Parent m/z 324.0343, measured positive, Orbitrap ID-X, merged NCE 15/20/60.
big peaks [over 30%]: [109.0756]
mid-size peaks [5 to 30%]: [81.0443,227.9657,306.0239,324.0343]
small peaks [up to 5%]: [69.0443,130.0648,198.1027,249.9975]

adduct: [M+H]+
formula: C13H14BrN3O2
smiles: O=C(O)c1cc(Br)cc(NCCCn2cccn2)c1
